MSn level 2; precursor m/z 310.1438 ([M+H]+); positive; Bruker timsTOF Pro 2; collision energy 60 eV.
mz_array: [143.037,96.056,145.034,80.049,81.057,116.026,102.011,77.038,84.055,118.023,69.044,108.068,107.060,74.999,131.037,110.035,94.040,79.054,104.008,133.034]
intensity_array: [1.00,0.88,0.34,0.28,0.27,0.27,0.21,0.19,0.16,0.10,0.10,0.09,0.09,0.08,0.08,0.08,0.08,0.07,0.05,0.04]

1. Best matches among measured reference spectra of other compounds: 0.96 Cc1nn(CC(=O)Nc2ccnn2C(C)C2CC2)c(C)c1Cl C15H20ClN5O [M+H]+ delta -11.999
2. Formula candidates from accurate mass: C10H21FN5O3P (-0.3 ppm), C14H20ClN5O (+2.9 ppm), C10H24N5O2PS (-7.5 ppm); 32 CHNOPSFCl formulas within 10 ppm
3. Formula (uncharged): C14H20ClN5O
4. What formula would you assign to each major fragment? 143.037 C6H8ClN2+, 96.056 C4H6N3+, 80.049 C5H6N+
5. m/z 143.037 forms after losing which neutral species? C8H13N3O
6. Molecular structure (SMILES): CCCCn1nccc1NC(=O)Cn1nc(C)c(Cl)c1C
